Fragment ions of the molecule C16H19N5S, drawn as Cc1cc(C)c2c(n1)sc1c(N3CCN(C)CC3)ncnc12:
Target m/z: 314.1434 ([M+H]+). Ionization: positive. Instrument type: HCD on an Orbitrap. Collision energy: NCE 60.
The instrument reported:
[42.0337, 3] [C2H4N+],[44.0494, 20] [C2H6N+],[58.0650, 4] [C3H8N+],[84.0806, 5] [C5H10N+],[148.0868, 4],[189.0482, 6],[213.0361, 4] [C11H7N3S+],[214.0436, 22] [C11H8N3S+],[216.0593, 5] [C11H10N3S+],[230.0749, 7],[257.0858, 100] [C13H13N4S+],[283.1017, 5] [C15H15N4S+]
